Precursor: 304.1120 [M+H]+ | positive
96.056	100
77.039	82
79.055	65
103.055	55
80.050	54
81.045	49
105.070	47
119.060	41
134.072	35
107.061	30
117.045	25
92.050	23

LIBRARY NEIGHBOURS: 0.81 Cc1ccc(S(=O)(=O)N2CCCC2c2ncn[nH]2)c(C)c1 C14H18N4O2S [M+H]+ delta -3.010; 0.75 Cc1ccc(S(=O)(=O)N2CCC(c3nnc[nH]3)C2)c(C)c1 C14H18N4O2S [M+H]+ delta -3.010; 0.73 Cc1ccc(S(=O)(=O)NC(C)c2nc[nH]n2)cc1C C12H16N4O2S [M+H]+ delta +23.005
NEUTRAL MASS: 303.1041
CANDIDATE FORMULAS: C11H20ClF2NO4 (-0.6 ppm), C15H17N3O2S (+1.9 ppm), C10H12F3N7O (-2.7 ppm), C14H19ClFNO3 (+3.2 ppm); 45 CHNOPSFCl formulas within 10 ppm
FORMULA: C15H17N3O2S
PRECURSOR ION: C15H18N3O2S+
FRAGMENTS: 119.060 C7H7N2+; 105.070 C8H9+; 103.055 C8H7+; 96.056 C4H6N3+; 81.045 C4H5N2+; 80.050 C5H6N+; 79.055 C6H7+; 77.039 C6H5+
SMILES: C#CCn1cc(CNS(=O)(=O)c2ccccc2CC)cn1
INSTRUMENT: Bruker timsTOF Pro 2
COLLISION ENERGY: 60 eV
CCS: 175.8
